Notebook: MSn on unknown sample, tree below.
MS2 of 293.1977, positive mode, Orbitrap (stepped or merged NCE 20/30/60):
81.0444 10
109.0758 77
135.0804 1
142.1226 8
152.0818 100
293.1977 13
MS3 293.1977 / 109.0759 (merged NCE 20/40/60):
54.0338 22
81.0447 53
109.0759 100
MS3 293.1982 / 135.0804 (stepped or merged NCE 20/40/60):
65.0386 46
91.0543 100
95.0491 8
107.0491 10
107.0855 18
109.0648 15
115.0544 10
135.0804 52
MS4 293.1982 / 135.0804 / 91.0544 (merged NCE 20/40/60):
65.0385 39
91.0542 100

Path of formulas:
C15H25N4O2+, minus C9H16N2O2 gives C6H9N2+
C15H25N4O2+, minus C6H14N4O gives C9H11O+, minus C2H4O gives C7H7+
- Precursor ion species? [M+H]+
- Which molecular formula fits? C15H24N4O2
- Translate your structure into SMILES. CCn1ccnc1CNC(=O)N1CC(C)(C)C2COCC21
